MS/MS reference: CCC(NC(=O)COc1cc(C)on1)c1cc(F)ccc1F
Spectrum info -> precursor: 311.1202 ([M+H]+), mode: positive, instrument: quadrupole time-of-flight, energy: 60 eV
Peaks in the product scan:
**+++, above 30% of base peak** 127.0360 [C7H5F2+]
**++, 5-30%** 101.0204,107.0296 [C7H4F+]
